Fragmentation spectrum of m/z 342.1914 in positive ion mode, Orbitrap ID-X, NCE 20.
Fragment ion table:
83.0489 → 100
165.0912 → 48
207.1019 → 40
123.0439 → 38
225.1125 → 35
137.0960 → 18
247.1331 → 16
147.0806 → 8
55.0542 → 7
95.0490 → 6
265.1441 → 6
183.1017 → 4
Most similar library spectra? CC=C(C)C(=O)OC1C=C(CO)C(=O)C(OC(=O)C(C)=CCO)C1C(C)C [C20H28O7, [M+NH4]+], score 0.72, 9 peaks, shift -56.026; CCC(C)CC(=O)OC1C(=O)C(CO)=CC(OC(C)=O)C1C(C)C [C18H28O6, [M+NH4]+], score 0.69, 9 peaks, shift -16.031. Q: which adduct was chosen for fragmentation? [M+NH4]+. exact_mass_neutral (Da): 324.1573. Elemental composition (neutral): C17H24O6. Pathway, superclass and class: Terpenoids / Sesquiterpenoids / Germacrane sesquiterpenoids. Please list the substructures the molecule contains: ester, ketone, alcohol. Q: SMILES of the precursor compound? C(C)=C(C)C(=O)OC1C=C(CO)C(=O)C(OC(C)=O)C1C(C)C. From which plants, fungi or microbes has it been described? Sphaeranthus suaveolens.
